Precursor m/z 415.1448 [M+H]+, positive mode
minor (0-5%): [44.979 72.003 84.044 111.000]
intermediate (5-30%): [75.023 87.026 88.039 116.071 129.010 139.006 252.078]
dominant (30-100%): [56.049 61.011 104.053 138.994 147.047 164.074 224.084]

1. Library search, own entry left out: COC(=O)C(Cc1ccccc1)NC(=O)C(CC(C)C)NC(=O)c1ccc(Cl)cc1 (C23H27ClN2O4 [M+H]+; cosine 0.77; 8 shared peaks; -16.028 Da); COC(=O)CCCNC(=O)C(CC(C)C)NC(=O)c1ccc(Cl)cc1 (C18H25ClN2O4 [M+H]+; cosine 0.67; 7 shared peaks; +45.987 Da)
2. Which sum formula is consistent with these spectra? C19H27ClN2O4S
3. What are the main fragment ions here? 164.074 C6H14NO2S+; 138.994 C7H4ClO+; 104.053 C4H10NS+
4. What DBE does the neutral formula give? 7
5. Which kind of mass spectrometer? Orbitrap ID-X, MSn scans merged into one pseudo-MS2
6. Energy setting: NCE 15/20/40/60 merged
